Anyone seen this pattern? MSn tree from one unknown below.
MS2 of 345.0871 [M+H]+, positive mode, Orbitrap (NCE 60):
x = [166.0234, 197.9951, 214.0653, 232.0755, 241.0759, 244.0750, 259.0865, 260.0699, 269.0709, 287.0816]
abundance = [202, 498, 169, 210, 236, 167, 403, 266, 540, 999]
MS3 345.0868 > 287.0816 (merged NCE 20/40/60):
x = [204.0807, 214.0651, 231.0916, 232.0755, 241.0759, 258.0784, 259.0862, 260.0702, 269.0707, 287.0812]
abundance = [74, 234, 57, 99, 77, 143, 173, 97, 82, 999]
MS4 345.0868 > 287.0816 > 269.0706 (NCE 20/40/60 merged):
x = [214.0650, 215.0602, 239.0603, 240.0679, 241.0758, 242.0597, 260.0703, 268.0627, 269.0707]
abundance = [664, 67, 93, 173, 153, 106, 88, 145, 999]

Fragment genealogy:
C20H13N2O4+ -(C2H2O2)-> C18H11N2O2+ -(H2O)-> C18H9N2O+
formula	C20H12N2O4
smiles	N#Cc1c(-c2ccc3c(c2)OCO3)c2c([nH]c1=O)-c1ccccc1OC2
